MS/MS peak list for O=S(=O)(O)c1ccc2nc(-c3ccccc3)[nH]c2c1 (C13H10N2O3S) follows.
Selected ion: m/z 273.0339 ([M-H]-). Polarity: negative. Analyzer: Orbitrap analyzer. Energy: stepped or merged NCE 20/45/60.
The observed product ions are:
Dominant: m/z 193.0762 [C13H9N2-],273.0330 [C13H9N2O3S-]
Intermediate: m/z 79.9568 [O3S-]
